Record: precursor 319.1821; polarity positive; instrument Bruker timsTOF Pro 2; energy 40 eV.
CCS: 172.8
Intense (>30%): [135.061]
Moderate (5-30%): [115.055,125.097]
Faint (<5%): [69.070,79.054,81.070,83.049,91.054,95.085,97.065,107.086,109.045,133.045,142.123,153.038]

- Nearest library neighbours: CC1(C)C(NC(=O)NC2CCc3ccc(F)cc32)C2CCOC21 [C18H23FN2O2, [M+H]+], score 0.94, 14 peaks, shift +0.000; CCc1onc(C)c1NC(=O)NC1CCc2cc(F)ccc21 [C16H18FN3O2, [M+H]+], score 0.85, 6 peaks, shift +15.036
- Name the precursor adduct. [M+H]+
- Neutral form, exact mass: 318.1744
- Candidate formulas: C18H23FN2O2 (+1.5 ppm), C8H21F3N8O2 (+2.7 ppm), C8H24F2N8OS (-4.3 ppm), C21H22N2O (+5.1 ppm), C11H20F2N8O (+6.3 ppm); 25 CHNOPSFCl formulas within 10 ppm
- Identify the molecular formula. C18H23FN2O2
- Deduce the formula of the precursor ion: C18H24FN2O2+
- Substructure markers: 109.045 = fluorobenzyl
- Key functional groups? urea; benzene ring; aryl fluoride
- Suggested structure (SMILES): CC1(C)C(NC(=O)NC2CCc3cc(F)ccc32)C2CCOC21
